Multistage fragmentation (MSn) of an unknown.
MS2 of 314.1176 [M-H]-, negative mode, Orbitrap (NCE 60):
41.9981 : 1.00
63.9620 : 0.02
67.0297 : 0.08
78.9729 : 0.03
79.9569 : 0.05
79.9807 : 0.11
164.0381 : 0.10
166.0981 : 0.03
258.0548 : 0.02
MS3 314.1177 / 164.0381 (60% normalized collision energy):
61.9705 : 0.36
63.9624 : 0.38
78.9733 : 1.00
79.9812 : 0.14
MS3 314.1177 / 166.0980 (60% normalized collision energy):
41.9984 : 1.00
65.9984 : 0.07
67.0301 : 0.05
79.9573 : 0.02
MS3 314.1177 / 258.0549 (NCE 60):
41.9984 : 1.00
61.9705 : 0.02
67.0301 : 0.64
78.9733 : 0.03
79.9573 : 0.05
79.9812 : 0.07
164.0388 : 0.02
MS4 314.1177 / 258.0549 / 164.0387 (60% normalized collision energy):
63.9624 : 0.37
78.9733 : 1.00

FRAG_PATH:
C13H20N3O4S-, minus C8H10N2O gives C5H10NO3S-
C13H20N3O4S-, minus C5H8O3S gives C8H12N3O-
C13H20N3O4S-, minus C4H8 gives C9H12N3O4S-, minus C4H2N2O gives C5H10NO3S-
Question: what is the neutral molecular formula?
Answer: C13H21N3O4S
Question: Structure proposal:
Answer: CC(C)(C)n1cc(C(=O)NS(=O)(=O)C2CCCOC2)cn1
